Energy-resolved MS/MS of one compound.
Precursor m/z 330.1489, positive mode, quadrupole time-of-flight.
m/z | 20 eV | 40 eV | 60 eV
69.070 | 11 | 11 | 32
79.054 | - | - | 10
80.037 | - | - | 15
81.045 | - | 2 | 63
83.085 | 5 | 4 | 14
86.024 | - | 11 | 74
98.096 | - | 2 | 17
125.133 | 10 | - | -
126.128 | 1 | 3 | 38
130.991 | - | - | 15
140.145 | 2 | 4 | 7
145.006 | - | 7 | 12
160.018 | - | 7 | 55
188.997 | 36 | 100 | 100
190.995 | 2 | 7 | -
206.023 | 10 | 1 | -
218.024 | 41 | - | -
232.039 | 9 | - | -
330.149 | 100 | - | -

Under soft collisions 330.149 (C14H24N3O4S+) leads; under hard collisions 188.997 (C5H5N2O4S+) leads.
Which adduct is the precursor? [M+H]+. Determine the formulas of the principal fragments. 188.997 C5H5N2O4S+, 160.018 C4H6N3O2S+, 145.006 C4H5N2O2S+, 130.991 C3H3N2O2S+, 126.128 C8H16N+, 125.133 C9H17+, 98.096 C6H12N+, 83.085 C6H11+. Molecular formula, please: C14H23N3O4S. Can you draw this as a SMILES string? CC1(C)CCC(C)(C)N(S(=O)(=O)c2cnn(CC(=O)O)c2)C1.
